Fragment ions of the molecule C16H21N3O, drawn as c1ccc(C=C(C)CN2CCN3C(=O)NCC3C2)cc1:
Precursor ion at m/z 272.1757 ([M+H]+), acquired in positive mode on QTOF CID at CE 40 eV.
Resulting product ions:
<pre>
[131.0861,100]
[91.0547,88]
[116.0626,19]
[129.0705,15]
[115.0550,7]
[103.0550,2]
[142.0980,2]
</pre>
CCS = 172.2
